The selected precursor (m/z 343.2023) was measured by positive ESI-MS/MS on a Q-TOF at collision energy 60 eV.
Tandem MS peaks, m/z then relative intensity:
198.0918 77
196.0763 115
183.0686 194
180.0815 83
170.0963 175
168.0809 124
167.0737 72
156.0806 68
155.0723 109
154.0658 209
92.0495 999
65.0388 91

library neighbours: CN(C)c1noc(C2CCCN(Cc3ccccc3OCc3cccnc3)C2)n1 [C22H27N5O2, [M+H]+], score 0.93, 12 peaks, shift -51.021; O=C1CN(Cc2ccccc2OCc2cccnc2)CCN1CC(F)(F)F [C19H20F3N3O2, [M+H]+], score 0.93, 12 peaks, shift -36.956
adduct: [M+H]+
candidate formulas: C20H26N2O3 (+2.0 ppm), C15H27ClN6O (+4.5 ppm), C14H28F2N2O5 (-4.7 ppm); 40 CHNOPSFCl formulas within 10 ppm
formula: C20H26N2O3
precursor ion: C20H27N2O3+
smiles: COCC1CC(OC)CN1Cc1ccccc1OCc1ccccn1
